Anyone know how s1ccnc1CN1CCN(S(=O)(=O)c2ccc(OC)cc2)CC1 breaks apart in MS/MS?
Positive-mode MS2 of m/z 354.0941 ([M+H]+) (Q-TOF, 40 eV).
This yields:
83.061=2.4 <C4H7N2+>; 97.076=55.0 <C5H9N2+>; 107.050=8.6 <C7H7O+>; 121.065=15.6; 123.044=7.7; 135.056=3.3
171.012=22.7 <C7H7O3S+>; 269.096=100.0 <C12H17N2O3S+>
Collision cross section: 181.7
